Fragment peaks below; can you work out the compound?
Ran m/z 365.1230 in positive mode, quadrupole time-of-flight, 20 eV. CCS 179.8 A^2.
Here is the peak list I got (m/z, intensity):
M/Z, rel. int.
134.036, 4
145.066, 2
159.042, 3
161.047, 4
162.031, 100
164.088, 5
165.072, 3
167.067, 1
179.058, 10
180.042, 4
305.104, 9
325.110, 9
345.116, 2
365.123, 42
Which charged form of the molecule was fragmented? [M+H]+. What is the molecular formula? C17H15F3N4O2. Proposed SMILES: CC(Cc1ccccc1C(F)(F)F)NC(=O)c1ccc2[nH]c(=O)[nH]c2n1. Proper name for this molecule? 2-oxo-N-{1-[2-(trifluoromethyl)phenyl]propan-2-yl}-1H,2H,3H-imidazo[4,5-b]pyridine-5-carboxamide.
